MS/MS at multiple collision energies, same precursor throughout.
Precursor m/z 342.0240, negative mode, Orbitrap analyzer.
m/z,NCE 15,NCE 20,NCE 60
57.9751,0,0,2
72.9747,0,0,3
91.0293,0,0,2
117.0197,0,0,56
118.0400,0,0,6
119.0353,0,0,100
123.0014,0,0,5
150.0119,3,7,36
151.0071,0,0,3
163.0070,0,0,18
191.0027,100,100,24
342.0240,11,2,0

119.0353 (C5H3N4-) becomes the base peak at high energy, while 191.0027 (C7H3N4OS-) holds that role at low energy.
Q: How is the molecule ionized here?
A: [M-H]-
Q: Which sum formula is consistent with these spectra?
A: C13H9N7OS2
Q: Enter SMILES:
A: O=C(CSc1ncnc2nc[nH]c12)Nc1cccc2nsnc12
